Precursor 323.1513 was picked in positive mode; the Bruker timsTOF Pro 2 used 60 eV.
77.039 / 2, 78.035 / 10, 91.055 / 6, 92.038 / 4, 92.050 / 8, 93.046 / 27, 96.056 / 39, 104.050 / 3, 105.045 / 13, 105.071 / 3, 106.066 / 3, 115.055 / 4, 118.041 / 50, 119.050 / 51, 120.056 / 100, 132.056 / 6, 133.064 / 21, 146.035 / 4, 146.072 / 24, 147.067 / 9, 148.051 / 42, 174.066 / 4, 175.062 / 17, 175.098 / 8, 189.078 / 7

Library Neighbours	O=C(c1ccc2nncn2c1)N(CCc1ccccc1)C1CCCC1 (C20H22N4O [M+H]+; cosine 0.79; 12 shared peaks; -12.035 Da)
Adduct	[M+H]+
Neutral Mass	322.1430
Candidate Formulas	C12H24Cl2N6 (+0.2 ppm), C18H18N4O2 (+3.3 ppm), C13H18F4N4O (+7.3 ppm); 37 CHNOPSFCl formulas within 10 ppm
Formula	C18H18N4O2
Smiles	CC1(c2ccccc2)CN(C(=O)c2ccc3nncn3c2)CCO1
Name	2-methyl-2-phenyl-4-{[1,2,4]triazolo[4,3-a]pyridine-6-carbonyl}morpholine
